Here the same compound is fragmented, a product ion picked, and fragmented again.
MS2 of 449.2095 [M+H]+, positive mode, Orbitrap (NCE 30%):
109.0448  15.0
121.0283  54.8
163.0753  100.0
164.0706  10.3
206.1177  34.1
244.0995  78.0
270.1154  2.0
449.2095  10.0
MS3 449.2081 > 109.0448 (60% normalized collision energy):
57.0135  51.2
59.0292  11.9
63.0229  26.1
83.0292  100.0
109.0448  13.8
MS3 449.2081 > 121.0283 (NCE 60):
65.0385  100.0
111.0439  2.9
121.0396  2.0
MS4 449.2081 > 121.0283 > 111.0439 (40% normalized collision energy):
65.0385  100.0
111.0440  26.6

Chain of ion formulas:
C24H26FN6O2+ -(C17H20N6O2)-> C7H6F+
C24H26FN6O2+ -(C17H21FN6)-> C7H5O2+
Best-fit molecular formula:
C24H25FN6O2
Annotated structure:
CC(C)Oc1ccc(C(=O)NCCn2ncc3c(NCc4ccc(F)cc4)ncnc32)cc1
